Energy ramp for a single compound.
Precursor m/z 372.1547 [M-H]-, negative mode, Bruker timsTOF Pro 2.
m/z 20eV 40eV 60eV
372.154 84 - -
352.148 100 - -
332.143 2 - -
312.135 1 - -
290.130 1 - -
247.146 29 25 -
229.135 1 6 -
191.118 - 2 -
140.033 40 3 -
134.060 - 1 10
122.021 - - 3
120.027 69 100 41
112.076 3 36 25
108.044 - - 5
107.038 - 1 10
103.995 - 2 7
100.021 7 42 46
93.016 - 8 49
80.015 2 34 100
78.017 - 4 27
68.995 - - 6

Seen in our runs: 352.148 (C17H20F2N3O3-) tops the low-energy scan, 80.015 (C4H2NO-) tops the high-energy scan.
Which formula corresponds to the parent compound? C17H22F3N3O3. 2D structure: COc1ccccc1N1CCC(NC(=O)CC(=O)NCC(F)(F)F)CC1.
